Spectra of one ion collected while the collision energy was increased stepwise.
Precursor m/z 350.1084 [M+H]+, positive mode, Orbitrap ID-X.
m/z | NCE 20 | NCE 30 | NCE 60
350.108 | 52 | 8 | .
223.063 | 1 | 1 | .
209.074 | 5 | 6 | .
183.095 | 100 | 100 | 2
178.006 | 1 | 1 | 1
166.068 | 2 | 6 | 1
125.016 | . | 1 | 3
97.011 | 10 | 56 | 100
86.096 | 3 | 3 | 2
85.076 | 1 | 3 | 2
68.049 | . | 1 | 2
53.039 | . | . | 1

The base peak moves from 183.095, C9H15N2S+, at the lowest energy to 97.011, C5H5S+, at the highest.
formula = C17H20ClN3OS
smiles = O=C(NCc1ccc(Cl)cc1)NC1CCN(Cc2ccsc2)C1
